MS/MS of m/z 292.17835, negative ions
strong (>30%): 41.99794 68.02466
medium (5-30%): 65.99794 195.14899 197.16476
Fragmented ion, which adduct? [M-H]-. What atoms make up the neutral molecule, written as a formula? C14H23N5O2. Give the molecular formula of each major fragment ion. 195.14899 C9H17N5-; 41.99794 CNO-. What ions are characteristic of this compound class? 41.99794 = cyanate. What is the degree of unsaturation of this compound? 6. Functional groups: amide, piperidine. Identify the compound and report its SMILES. CC(C)C(C)NC(=O)C1CCN(C(=O)c2cn[nH]n2)CC1. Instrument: Orbitrap ID-X. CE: 60% (normalized).
